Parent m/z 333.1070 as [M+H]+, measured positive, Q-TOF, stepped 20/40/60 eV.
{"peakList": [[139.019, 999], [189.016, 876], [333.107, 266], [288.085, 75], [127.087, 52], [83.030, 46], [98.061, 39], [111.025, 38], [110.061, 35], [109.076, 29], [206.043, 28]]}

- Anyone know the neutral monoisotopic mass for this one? 332.0984
- Ion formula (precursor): C14H16F3N2O4+
- Assign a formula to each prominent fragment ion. 288.085 C13H13F3NO3+, 189.016 C8H4F3O2+, 139.019 C7H4FO2+, 127.087 C6H11N2O+, 83.030 C5H4F+
- Write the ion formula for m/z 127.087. C6H11N2O+
- Neutral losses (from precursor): CH3NO (formamide (or NH3 + CO)) to 288.085
- Formula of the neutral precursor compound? C14H15F3N2O4
- What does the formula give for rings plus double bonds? 7
- Detected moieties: amide, alcohol, benzene ring, piperidine, aryl fluoride
- Structure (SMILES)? c1cc(C(=O)N2CCC(O)(C(N)=O)CC2)c(F)cc1OC(F)F
